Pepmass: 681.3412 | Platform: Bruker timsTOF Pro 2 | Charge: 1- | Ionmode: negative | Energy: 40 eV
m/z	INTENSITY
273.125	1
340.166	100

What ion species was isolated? [2M-H]-. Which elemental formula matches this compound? C19H23N3O3. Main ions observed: 340.166 C19H22N3O3-. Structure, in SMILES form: CCC(=O)Nc1ccc(O)c(C(=O)N2CCC(n3cccc3)CC2)c1.
